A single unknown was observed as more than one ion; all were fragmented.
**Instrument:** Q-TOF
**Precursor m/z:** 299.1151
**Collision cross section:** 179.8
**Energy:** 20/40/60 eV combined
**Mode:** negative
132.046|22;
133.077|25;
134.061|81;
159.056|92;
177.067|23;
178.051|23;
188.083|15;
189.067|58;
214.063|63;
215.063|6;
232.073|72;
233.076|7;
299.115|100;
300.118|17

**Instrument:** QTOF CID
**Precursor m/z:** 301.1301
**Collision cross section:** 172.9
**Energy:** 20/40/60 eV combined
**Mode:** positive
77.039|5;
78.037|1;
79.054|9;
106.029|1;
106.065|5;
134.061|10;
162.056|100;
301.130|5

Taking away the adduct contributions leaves 300.1224 from 299.1151 as [M-H]-, 300.1228 from 301.1301 as [M+H]+.
Give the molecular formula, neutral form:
C15H16N4O3
Major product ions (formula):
from the [M+H]+ precursor, 162.056 C9H8NO2+; 134.061 C8H8NO+; 106.065 C7H8N+
Give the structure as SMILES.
O=C(NCc1nc(C2CC2)no1)c1cc2c([nH]c1=O)CCC2
